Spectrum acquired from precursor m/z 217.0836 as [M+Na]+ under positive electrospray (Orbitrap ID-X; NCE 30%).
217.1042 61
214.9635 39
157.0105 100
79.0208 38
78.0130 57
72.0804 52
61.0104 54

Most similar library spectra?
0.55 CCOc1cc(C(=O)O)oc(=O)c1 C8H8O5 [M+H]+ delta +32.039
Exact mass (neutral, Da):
194.0943
So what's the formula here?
C11H14O3
